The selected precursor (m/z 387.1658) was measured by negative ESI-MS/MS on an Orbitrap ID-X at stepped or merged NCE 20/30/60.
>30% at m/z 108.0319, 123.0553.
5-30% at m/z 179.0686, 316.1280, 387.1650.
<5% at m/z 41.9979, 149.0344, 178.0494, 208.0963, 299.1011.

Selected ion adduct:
[M-H]-
Top-ranked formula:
C19H24N4O5
Report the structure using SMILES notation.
CCNC(=O)Nc1ccc(OCC(=O)NCc2cc(OC)cc(OC)c2)nc1
Title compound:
N-[(3,5-DIMETHOXYPHENYL)METHYL]-2-({5-[(ETHYLCARBAMOYL)AMINO]PYRIDIN-2-YL}OXY)ACETAMIDE
